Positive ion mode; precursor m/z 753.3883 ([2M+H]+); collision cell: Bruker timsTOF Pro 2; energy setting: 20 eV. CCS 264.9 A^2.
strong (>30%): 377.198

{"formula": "C22H24N4O2", "fragments": "377.198 C22H25N4O2+"}
